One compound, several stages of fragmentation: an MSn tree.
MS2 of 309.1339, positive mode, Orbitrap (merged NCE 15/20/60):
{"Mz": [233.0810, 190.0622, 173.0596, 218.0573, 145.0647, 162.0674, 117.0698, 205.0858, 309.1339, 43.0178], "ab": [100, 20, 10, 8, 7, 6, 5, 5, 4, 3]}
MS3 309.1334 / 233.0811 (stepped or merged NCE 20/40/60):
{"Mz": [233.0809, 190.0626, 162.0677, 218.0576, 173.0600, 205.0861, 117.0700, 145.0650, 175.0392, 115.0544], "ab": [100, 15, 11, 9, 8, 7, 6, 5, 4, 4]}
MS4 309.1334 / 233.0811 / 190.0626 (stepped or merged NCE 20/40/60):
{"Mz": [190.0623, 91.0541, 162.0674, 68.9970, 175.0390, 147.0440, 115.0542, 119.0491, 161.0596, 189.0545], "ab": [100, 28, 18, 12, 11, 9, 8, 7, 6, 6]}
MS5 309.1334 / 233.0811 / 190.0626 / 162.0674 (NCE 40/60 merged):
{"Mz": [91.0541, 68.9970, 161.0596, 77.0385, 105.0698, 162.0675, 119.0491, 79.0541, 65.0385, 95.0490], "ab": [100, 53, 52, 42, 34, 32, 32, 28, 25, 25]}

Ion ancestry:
C16H21O6+, minus C3H8O2 gives C13H13O4+, minus C2H3O gives C11H10O3+, minus CO gives C10H10O2+
Ion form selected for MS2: [M+H]+. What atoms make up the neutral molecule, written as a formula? C16H20O6. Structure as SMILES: COCCOCCc1c(C)c2cc(OC)c(O)cc2oc1=O.
